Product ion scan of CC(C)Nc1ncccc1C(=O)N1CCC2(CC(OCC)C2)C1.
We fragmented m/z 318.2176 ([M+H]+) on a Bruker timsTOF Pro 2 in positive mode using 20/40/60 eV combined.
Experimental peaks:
93.0456 = 13% "C5H5N2+"
104.0504 = 3% "C7H6N+"
121.0404 = 23% "C6H5N2O+"
123.0563 = 4% "C6H7N2O+"
145.0768 = 67% "C9H9N2+"
156.1392 = 4% "C9H18NO+"
163.0874 = 44% "C9H11N2O+"
276.1717 = 13% "C15H22N3O2+"
318.2185 = 100% "C18H28N3O2+"
